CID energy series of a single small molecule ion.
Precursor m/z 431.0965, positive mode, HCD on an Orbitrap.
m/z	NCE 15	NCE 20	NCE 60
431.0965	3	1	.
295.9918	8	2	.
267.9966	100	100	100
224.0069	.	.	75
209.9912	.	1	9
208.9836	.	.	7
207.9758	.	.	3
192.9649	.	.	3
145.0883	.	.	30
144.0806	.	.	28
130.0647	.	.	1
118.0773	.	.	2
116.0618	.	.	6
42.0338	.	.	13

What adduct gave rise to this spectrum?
[M+H]+
Fragmentation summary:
267.9966 C11H11BrNO2+; 224.0069 C10H11BrN+; 145.0883 C10H11N+; 144.0806 C10H10N+; 42.0338 C2H4N+
Determine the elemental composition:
C21H23BrN2O3
Putative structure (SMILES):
COC(=O)N1CCc2ccc(Br)cc2C1C(=O)Nc1c(C)cc(C)cc1C
